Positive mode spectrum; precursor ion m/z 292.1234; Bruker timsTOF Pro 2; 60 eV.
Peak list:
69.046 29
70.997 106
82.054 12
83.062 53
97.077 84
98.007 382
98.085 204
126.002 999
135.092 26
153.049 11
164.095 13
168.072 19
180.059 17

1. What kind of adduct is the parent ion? [M+H]+
2. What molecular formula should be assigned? C13H17N5OS
3. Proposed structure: Cc1ncsc1C(=O)N1CCN(C)C(c2ncc[nH]2)C1
4. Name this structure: 2-(1H-imidazol-2-yl)-1-methyl-4-(4-methyl-1,3-thiazole-5-carbonyl)piperazine
